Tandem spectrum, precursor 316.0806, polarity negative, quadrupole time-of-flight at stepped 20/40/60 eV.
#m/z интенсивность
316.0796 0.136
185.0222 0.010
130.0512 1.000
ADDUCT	[M-H]-
NEUTRAL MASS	317.0875
CANDIDATE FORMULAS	C14H14F3NO4 (+1.2 ppm), C9H18ClF2N5OS (-3.1 ppm), C11H21ClFNO4S (+4.7 ppm), C17H19NOS2 (-9.2 ppm), C10H21Cl2N3O4 (-9.6 ppm); 58 CHNOPSFCl formulas within 10 ppm
FORMULA	C14H14F3NO4
PRECURSOR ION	C14H13F3NO4-
FRAGMENTS	130.0512 C5H8NO3-
SMILES	O=C(O)C1CN(C(=O)Cc2ccccc2C(F)(F)F)CCO1
